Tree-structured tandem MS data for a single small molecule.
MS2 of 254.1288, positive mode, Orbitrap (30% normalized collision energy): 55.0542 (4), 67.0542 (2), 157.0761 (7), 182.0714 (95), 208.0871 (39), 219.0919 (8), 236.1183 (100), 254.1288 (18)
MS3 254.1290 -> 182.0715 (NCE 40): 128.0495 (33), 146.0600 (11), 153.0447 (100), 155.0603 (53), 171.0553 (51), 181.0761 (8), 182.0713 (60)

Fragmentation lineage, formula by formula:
C15H16N3O+ -(C4H8O)-> C11H8N3+
Question: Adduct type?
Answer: [M+H]+
Question: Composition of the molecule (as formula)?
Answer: C15H15N3O
Question: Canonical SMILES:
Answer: N#Cc1cc2ccccc2nc1N1CCC(O)CC1
